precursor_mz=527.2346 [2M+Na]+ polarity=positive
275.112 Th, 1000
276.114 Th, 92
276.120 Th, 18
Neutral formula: C11H16N4O3. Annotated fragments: 275.112 C11H16N4NaO3+. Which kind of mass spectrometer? Bruker timsTOF Pro 2. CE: 40 eV. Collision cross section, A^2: 243.1.
